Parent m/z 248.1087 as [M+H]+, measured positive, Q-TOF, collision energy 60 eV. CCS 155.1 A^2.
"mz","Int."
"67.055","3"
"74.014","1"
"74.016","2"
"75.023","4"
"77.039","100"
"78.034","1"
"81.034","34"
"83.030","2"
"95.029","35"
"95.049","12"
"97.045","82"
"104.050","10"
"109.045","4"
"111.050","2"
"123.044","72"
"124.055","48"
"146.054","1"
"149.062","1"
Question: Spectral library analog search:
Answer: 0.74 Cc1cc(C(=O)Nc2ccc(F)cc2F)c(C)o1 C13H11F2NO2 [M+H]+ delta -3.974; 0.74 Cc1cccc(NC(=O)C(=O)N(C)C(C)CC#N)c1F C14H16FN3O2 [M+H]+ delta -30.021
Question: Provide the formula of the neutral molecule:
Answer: C14H14FNO2
Question: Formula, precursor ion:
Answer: C14H15FNO2+
Question: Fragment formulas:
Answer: 123.044 C7H7O2+; 97.045 C6H6F+; 77.039 C6H5+
Question: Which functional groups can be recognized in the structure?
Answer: amide; benzene ring; furan; aryl fluoride
Question: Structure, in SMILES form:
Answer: Cc1ccc(NC(=O)c2cc(C)oc2C)c(F)c1
Question: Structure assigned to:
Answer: N-(2-fluoro-4-methylphenyl)-2,5-dimethylfuran-3-carboxamide
